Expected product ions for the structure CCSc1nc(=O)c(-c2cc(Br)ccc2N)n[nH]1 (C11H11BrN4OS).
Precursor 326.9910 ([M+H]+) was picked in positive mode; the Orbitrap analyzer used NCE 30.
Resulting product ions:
# Major
118.0526 222.9504 248.0728 [C11H12N4OS+] 326.9912 [C11H12BrN4OS+]
# Moderate
59.9903 88.0215 105.0482 131.0275 192.0466 196.9711 211.9820 220.0416 [C9H8N4OS+] 220.0782 [C10H12N4S+] 224.9661 231.0703 [C11H11N4S+] 239.9769 264.9720 [C9H6BrN4O+] 298.9598 [C9H8BrN4OS+] 308.9805 [C11H10BrN4S+]
